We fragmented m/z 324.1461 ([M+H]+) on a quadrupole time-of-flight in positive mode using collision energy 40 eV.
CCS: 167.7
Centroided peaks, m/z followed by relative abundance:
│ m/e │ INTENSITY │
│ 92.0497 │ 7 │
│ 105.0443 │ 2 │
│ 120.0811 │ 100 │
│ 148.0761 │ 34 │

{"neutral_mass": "323.1382", "precursor_ion": "C17H18N5O2+", "fragments": "148.0761 C9H10NO+, 120.0811 C8H10N+, 92.0497 C6H6N+", "formula": "C17H17N5O2", "rdbe": "12", "groups": "amide; pyridine", "smiles": "O=C(CCCc1ccccn1)NCc1nc(-c2ccccn2)no1", "name": "4-(pyridin-2-yl)-N-{[3-(pyridin-2-yl)-1,2,4-oxadiazol-5-yl]methyl}butanamide"}
